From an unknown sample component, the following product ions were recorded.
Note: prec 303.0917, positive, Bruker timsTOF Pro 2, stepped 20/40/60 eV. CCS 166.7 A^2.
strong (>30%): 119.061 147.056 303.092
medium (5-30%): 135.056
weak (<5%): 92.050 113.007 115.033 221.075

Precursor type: [M+H]+
Which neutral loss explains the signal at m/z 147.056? C6H8N2OS
Write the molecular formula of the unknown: C14H14N4O2S
Structural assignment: CCc1nnsc1C(=O)N1CCC(=O)Nc2ccccc21
